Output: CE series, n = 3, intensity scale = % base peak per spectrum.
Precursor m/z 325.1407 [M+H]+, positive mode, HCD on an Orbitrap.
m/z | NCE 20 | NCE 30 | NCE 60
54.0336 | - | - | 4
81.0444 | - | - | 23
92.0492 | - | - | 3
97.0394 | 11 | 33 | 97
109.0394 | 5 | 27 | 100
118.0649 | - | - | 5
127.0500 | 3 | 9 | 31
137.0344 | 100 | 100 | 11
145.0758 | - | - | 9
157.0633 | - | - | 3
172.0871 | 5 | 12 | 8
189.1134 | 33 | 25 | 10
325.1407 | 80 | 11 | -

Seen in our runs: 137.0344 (C6H5N2O2+) tops the low-energy scan, 109.0394 (C5H5N2O+) tops the high-energy scan.
Fragments	189.1134 C10H13N4+, 172.0871 C10H10N3+, 137.0344 C6H5N2O2+, 109.0394 C5H5N2O+, 97.0394 C4H5N2O+, 81.0444 C4H5N2+
Formula	C16H16N6O2
Smiles	c1cnn(C)c1-c1cncc(CNC(=O)Cn2ncccc2=O)c1
